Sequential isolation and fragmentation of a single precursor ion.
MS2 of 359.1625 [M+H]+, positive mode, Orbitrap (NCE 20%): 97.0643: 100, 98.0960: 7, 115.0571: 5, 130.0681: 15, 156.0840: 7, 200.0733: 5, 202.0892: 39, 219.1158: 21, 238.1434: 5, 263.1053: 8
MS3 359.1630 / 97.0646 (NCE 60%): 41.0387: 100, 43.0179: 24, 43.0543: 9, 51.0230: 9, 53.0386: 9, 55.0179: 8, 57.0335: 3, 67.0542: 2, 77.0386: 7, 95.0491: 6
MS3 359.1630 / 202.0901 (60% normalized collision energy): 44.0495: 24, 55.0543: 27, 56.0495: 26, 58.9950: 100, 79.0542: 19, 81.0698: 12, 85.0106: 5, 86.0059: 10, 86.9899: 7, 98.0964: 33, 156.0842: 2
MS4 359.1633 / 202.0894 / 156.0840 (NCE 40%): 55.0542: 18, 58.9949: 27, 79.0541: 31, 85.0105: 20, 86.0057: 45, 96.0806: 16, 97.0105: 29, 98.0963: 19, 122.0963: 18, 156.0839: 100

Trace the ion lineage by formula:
C16H27N2O5S+, minus C10H18N2O4S gives C6H9O+
C16H27N2O5S+, minus C7H11NO3 gives C9H16NO2S+, minus CH2O2 gives C8H14NS+
FORMULA	C16H26N2O5S
NAME	Cilastatin
SMILES	CC1(C)CC1C(=O)NC(=CCCCCSCC(N)C(=O)O)C(=O)O
